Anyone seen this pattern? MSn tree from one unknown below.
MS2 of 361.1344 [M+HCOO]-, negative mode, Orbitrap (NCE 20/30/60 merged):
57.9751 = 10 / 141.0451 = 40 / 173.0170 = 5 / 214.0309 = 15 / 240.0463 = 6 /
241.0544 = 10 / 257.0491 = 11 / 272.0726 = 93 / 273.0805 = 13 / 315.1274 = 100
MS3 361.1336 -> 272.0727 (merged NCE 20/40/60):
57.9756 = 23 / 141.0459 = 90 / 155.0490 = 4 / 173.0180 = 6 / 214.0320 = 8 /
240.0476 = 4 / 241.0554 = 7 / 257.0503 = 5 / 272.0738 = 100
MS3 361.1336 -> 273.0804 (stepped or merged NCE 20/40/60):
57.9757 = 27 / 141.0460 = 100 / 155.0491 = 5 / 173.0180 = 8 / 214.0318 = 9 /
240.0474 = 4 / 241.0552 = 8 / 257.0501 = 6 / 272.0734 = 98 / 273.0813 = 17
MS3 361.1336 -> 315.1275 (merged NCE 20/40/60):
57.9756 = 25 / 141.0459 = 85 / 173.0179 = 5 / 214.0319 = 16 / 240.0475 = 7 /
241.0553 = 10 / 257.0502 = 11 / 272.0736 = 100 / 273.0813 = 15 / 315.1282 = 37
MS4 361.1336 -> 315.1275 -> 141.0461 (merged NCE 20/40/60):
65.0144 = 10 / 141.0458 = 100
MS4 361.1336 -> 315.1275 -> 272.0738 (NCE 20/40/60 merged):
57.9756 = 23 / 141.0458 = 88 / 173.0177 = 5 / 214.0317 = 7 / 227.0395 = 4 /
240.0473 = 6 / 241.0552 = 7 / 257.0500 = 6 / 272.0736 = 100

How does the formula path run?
C17H21N4O3S- -(C4H9O2)-> C13H12N4OS-
C17H21N4O3S- -(C4H8O2)-> C13H13N4OS-
C17H21N4O3S- -(CH2O2)-> C16H19N4OS- -(C3H7)-> C13H12N4OS-
Based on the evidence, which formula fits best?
C16H20N4OS
Molecular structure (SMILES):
COCCn1c(SC(C)C)nnc1-c1c[nH]c2ccccc12
